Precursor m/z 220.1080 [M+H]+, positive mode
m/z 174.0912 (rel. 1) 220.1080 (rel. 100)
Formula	C11H13N3O2
Groups	carboxylic acid; pyridine
Smiles	CC(C)Cc1nnc2c(C(=O)O)cccn12
Instrument	Orbitrap ID-X
Collision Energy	NCE 20
